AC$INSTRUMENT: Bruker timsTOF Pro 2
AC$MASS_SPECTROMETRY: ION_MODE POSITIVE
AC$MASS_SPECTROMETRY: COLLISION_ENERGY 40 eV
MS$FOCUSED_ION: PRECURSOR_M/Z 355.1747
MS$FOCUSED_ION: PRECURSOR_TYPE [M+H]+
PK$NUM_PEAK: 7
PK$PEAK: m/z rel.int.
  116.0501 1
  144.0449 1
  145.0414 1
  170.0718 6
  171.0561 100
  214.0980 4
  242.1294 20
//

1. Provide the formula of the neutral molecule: C17H21F3N4O
2. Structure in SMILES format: CCN(CCN(C)CC(F)(F)F)C(=O)c1ccccc1-n1cccn1
